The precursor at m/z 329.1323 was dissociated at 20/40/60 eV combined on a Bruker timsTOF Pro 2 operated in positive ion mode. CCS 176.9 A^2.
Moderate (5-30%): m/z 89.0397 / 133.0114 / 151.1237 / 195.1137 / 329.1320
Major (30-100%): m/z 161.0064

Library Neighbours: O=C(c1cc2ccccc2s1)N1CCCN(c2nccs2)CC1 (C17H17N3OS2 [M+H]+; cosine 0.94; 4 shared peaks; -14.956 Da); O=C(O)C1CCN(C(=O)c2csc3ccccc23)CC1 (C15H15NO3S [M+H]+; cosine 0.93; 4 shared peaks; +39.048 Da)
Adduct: [M+H]+
Formula: C18H20N2O2S
Fragments: 195.1137 C10H15N2O2+, 161.0064 C9H5OS+, 151.1237 C9H15N2+, 133.0114 C8H5S+
Groups: amide, lactam, benzene ring, piperidine, thiophene
Smiles: O=C(c1cc2ccccc2s1)N1CCC(N2CCCC2=O)CC1
